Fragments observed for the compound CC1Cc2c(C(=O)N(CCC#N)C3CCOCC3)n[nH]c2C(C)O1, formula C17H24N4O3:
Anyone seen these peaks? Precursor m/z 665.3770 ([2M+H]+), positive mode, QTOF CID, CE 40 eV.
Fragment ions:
[85.066,3%] = C5H9O+,
[179.082,77%] = C9H11N2O2+,
[249.135,100%] = C12H17N4O2+,
[261.135,63%] = C13H17N4O2+,
[333.193,94%] = C17H25N4O3+
